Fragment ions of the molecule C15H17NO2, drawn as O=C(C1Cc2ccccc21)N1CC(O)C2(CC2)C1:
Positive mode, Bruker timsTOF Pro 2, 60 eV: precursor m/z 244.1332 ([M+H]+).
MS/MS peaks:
77.039 <100> C6H5+ / 105.070 <74> C8H9+ / 103.055 <51> C8H7+ / 117.058 <36> C8H7N+ / 118.065 <32> C8H8N+ / 79.055 <31> C6H7+ / 115.054 <26> C9H7+ / 91.055 <23> C7H7+ / 127.056 <16> / 130.065 <15> C9H8N+ / 132.082 <14> C9H10N+ / 94.065 <13> C6H8N+ / 90.047 <12> C7H6+ / 131.050 <11> C9H7O+ / 146.061 <9> C9H8NO+ / 153.070 <9>.
